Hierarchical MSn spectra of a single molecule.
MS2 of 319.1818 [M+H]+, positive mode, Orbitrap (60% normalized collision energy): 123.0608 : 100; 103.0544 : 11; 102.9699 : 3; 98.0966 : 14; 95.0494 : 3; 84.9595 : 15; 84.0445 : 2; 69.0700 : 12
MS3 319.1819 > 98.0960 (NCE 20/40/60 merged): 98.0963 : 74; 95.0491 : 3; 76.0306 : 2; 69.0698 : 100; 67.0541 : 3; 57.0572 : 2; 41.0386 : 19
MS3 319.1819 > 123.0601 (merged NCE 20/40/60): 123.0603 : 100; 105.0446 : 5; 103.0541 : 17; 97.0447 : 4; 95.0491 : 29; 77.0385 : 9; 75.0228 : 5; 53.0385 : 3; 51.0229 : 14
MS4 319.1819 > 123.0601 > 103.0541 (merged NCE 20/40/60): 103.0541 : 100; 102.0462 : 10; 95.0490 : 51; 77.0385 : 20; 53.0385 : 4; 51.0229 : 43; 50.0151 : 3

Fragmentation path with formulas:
C18H24FN2O2+ -(C12H12FNO2)-> C6H12N+
C18H24FN2O2+ -(C10H16N2O2)-> C8H8F+ -(FH)-> C8H7+
1. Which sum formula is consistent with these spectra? C18H23FN2O2
2. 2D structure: Cc1cccc(F)c1CNC(=O)C1CC(=O)N(C2CCCC2)C1
